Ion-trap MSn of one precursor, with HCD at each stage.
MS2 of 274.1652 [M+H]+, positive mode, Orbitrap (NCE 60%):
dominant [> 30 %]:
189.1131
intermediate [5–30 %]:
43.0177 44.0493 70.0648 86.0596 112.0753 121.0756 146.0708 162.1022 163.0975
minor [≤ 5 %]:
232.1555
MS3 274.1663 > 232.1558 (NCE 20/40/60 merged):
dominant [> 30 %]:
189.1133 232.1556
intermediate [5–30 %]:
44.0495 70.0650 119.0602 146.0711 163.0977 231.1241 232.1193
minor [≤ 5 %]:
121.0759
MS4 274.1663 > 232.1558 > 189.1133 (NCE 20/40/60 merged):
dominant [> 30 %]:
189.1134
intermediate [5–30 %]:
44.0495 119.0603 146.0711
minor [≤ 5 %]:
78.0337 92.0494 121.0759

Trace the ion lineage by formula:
C14H20N5O+ -(C2H2O)-> C12H18N5+ -(C2H5N)-> C10H13N4+
1. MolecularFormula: C14H19N5O
2. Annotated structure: CC(=O)N1CCN(c2ncnc3[nH]c(C)c(C)c23)CC1
